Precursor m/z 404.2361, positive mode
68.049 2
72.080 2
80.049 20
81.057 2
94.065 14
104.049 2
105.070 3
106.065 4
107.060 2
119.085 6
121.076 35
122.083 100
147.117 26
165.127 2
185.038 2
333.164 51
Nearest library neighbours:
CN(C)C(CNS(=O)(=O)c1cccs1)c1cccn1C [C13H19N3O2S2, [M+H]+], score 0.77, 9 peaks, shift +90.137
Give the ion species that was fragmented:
[M+H]+
MONOISOTOPIC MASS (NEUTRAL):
403.2293
Which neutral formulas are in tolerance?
C22H33N3O2S (-1.3 ppm), C17H36F2NO5P (-2.7 ppm), C11H30FN9O6 (-3.7 ppm), C19H34FN3O3S (-4.1 ppm), C17H28F3N7O (-4.8 ppm); 34 CHNOPSFCl formulas within 5 ppm
Chemical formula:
C22H33N3O2S
Label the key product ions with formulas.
333.164 C18H25N2O2S+, 147.117 C11H15+, 122.083 C7H10N2+, 121.076 C7H9N2+, 80.049 C5H6N+
Functional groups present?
tertiary amine; sulfonamide; benzene ring; pyrrolidine
Give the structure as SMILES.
Cc1c(C)c(C)c(S(=O)(=O)NCC(c2cccn2C)N2CCCC2)c(C)c1C
Instrument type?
Orbitrap ID-X
CE:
NCE 15/20/60 merged
